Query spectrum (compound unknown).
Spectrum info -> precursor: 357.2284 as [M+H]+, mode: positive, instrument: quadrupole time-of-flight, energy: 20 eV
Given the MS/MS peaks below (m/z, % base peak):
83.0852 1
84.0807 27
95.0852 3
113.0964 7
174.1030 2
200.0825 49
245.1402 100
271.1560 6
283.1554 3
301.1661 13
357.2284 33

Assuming [M+H]+, what neutral mass results? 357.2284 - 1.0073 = 356.2211 Da.
Got 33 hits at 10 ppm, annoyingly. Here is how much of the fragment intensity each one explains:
C20H28N4O2 -0.3 ppm, 100%
C13H28N10S -2.2 ppm, 100%
C18H33N2O3P -4.9 ppm, 100%
C18H27F3N4 +6.6 ppm, 100%
C16H24N10 +7.3 ppm, 100%
No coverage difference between C20H28N4O2 and C16H24N10 was observed; formula = C20H28N4O2 (-0.3 ppm, RDBE 9).
Explaining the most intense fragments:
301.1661 C16H21N4O2+, loss of C4H8
245.1402 C13H17N4O+, loss of C7H12O
200.0825 C11H10N3O+, loss of C9H19NO
113.0964 C7H13O+, loss of C13H16N4O
84.0807 C5H10N+, loss of C15H19N3O2
Final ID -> CCN(C(=O)c1cccc(Nc2cnn(C)c2)c1)C1CCOC(C)(C)C1 | C20H28N4O2
